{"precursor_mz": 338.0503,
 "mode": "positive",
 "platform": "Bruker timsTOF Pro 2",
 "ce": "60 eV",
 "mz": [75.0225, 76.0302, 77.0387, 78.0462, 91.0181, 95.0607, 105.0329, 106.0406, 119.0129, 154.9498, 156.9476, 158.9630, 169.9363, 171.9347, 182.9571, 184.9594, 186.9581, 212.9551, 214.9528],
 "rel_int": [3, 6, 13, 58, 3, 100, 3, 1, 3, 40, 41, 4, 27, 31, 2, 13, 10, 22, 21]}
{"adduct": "[M+H]+", "formula": "C14H16BrN3O2", "smiles": "O(C)c1ccc(C(=O)N(C)Cc2nccn2C)cc1Br"}
